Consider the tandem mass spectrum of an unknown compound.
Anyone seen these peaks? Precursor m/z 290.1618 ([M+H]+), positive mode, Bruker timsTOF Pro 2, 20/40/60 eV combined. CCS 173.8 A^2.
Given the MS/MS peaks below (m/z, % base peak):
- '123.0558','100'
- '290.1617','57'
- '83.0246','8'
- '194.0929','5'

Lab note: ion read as [M+H]+, so M = 290.1618 - 1.0073 = 289.1545 Da.
Exam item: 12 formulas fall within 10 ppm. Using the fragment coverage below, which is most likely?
C11H20FN5O3 -1.7 ppm, 96%
C14H19N5O2 +2.2 ppm, 100%
C12H24N3O3P -3.5 ppm, 96%
C9H20ClN9 +5.2 ppm, 93%
C11H23N5O2S -9.4 ppm, 96%
On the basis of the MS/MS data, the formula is C14H19N5O2 (+2.2 ppm; 8 rings and double bonds).
Fragment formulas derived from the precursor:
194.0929 C9H12N3O2+, loss of C5H8N2
123.0558 C6H7N2O+, loss of C8H13N3O
83.0246 C3H3N2O+, loss of C11H17N3O
Bond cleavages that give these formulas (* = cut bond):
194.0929 *C(=O)N1CCC(c2nc(C)no2)CC1
123.0558 *C(=O)c1cc(C)nn1C
83.0246 *c1nc(C)no1
Formula C14H19N5O2 - structure Cc1cc(C(=O)N2CCC(c3nc(C)no3)CC2)n(C)n1.
